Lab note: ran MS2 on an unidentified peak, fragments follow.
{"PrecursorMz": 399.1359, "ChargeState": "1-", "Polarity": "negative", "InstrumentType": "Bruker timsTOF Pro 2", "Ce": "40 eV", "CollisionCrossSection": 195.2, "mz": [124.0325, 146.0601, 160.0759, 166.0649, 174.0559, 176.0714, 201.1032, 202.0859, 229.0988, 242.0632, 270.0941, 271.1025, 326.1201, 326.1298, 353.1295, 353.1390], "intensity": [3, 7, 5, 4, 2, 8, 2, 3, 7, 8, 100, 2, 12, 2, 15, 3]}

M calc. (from [M+HCOO]-): 399.1359 - 44.9982 = 354.1377 Da
Accurate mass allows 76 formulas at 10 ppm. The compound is C20H19FN2O3 (-0.8 ppm, 12 rings plus double bonds).
Taking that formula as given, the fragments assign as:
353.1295 C20H18FN2O3-, loss of formic acid from the adduct (CH2O2)
326.1201 C19H17FNO3-, loss of C2H3NO2
270.0941 C16H13FNO2-, loss of C5H7NO3
242.0632 C14H9FNO2-, loss of C7H11NO3
176.0714 C10H10NO2-, loss of C11H10FNO3
Record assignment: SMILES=O=C(NC1CC1)c1ccc(C(=O)N2CCOc3ccc(F)cc3C2)cc1; formula=C20H19FN2O3
